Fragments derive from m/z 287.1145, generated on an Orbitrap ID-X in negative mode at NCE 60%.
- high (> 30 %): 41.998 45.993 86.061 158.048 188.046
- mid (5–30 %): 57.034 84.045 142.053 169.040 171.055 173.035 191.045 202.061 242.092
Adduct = [M-H]-
Formula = C14H16N4O3
Smiles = CC(C)(CNc1ccnc2c([N+](=O)[O-])cccc12)C(N)=O
